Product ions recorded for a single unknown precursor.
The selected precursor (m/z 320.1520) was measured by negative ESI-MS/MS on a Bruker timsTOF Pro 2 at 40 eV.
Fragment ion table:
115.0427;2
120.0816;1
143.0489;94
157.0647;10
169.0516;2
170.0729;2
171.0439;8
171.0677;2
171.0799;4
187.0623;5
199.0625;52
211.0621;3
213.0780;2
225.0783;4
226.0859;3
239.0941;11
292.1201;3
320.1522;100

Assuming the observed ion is [M-H]-, M is 320.1520 + 1.0073 = 321.1593 Da.
Accurate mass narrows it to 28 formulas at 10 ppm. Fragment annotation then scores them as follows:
C10H21ClFN9 +0.1 ppm, 97%
C18H19N5O +1.0 ppm, 100%
C15H20FN5O2 -2.6 ppm, 90%
C15H23N5OS -9.5 ppm, 90%
best_formula=C18H19N5O ppm_error=+1.0 rdbe=12
Going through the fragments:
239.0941 C13H11N4O-, loss of C5H7N
225.0783 C12H9N4O-, loss of C6H9N
199.0625 C10H7N4O-, loss of C8H11N
187.0623 C9H7N4O-, loss of C9H11N
171.0439 C9H5N3O-, loss of C9H13N2
157.0647 C11H9O-, loss of C7H9N5
143.0489 C10H7O-, loss of C8H11N5
Formula C18H19N5O - structure Cn1cccc1C1CCCN1C(=O)c1ccc(-c2ncn[nH]2)cc1.
